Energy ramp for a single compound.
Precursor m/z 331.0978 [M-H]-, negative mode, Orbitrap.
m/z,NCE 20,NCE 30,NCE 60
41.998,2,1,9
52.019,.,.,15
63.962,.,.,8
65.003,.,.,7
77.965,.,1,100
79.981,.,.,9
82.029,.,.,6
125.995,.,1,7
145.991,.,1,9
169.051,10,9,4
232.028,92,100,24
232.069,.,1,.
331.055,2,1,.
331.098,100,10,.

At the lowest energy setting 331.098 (C13H19N2O6S-) is the base peak; at the highest, 77.965 (NO2S-) is.
{"fragments": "232.028 C8H10NO5S-, 77.965 NO2S-, 52.019 C3H2N-", "formula": "C13H20N2O6S", "name": "isopropyl 5-({[(butylamino)carbonyl]amino}sulfonyl)-2-furoate", "smiles": "CCCCNC(=O)NS(=O)(=O)c1ccc(C(=O)OC(C)C)o1"}
